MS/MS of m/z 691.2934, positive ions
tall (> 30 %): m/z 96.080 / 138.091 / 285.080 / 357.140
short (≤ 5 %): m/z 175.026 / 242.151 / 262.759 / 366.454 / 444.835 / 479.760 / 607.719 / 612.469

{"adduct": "[2M+Na]+", "neutral_mass": "334.1504", "formula": "C15H21F3N2O3", "precursor_ion": "C30H42F6N4NaO6+", "smiles": "Cc1occ(C(F)(F)F)c1CN1CC(O)C(CC(=O)N(C)C)C1", "instrument": "Bruker timsTOF Pro 2", "collision_energy": "60 eV", "ccs": "248.0"}
